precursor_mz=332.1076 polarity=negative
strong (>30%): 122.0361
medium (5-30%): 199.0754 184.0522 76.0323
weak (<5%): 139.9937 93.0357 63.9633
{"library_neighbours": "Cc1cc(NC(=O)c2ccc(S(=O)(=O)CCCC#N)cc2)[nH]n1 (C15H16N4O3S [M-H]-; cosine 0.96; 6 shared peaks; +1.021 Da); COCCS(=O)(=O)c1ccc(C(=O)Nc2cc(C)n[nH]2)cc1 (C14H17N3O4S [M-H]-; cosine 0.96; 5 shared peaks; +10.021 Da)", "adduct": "[M-H]-", "formula": "C16H19N3O3S", "precursor_ion": "C16H18N3O3S-", "fragments": "184.0522 C10H6N3O-, 122.0361 C5H4N3O-, 76.0323 C6H4-", "smiles": "Cc1cc(NC(=O)c2ccc(S(=O)(=O)C3CCCC3)cc2)[nH]n1", "name": "4-(cyclopentanesulfonyl)-N-(3-methyl-1H-pyrazol-5-yl)benzamide", "instrument": "Bruker timsTOF Pro 2", "collision_energy": "60 eV", "ccs": "184.6"}
